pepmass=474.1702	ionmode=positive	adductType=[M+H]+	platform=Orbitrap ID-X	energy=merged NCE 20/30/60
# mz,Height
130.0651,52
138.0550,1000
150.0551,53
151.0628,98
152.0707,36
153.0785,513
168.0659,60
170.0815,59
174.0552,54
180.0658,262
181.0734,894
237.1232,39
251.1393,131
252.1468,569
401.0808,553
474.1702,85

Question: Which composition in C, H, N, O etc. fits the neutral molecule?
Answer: C23H27N3O6S
Question: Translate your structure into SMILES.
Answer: CCN(CC)C(=O)c1cc(NS(=O)(=O)c2ccc3[nH]c(=O)cc(C)c3c2)c(OC)c(OC)c1
